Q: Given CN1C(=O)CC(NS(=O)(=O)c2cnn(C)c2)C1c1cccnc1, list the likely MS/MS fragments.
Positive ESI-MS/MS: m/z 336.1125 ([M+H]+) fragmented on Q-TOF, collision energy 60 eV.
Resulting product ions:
dominant, above 30% of base peak: m/z 80.0502, 91.0550, 93.0583, 94.0660, 97.0403, 117.0578, 118.0655, 121.0771, 131.0612, 133.0774, 145.0065
intermediate, 5-30%: m/z 81.0452, 104.0504, 116.0494, 118.0529, 175.0873
